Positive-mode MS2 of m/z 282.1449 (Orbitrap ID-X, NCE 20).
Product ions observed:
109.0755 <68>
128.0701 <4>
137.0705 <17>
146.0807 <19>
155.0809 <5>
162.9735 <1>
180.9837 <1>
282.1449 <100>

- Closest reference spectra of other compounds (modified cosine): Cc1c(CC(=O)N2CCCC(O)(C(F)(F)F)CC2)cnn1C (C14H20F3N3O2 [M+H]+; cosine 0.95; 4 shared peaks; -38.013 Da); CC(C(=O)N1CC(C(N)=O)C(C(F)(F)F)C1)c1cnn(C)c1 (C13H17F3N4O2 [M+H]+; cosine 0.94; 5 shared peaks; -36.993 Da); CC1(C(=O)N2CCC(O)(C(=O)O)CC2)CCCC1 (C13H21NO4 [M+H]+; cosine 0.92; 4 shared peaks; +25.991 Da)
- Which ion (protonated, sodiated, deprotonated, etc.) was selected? [M+H]+
- Monoisotopic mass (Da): 281.1376
- Possible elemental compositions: C13H19N3O4 (+0.2 ppm), C8H20ClN7O2 (+3.3 ppm), C10H20FN3O5 (-3.8 ppm), C14H15N7 (-4.5 ppm); 6 CHNOPSFCl formulas within 5 ppm
- From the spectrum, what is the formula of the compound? C13H19N3O4
- Write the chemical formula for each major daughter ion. 146.0807 C6H12NO3+, 137.0705 C7H9N2O+, 109.0755 C6H9N2+
- SMILES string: Cc1n[nH]c(C)c1CC(=O)N1CCOC(CC(=O)O)C1
- Name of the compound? 2-{4-[2-(3,5-dimethyl-1H-pyrazol-4-yl)acetyl]morpholin-2-yl}acetic acid
